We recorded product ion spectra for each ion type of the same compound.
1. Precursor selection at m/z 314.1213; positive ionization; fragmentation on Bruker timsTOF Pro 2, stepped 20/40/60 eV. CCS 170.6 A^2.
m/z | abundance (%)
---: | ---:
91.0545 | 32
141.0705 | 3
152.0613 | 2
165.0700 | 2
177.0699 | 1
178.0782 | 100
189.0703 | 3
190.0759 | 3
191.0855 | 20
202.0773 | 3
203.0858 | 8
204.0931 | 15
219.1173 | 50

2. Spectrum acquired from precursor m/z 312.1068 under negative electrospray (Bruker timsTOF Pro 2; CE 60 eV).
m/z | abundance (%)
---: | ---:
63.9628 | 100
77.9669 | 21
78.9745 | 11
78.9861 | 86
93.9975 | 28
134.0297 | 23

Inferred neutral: 313.1140 from 314.1213 as [M+H]+; 313.1141 from 312.1068 as [M-H]-
formula: C18H19NO2S
fragments: from the [M-H]- precursor, 134.0297 C4H8NO2S-, 93.9975 CH4NO2S-, 78.9861 CH3O2S-, 77.9669 NO2S-, 63.9628 O2S-
name: N-({tetracyclo[6.6.2.0^{2,7}.0^{9,14}]hexadeca-2,4,6,9,11,13-hexaen-15-yl}methyl)methanesulfonamide
smiles: CS(=O)(=O)NCC1CC2c3ccccc3C1c1ccccc12
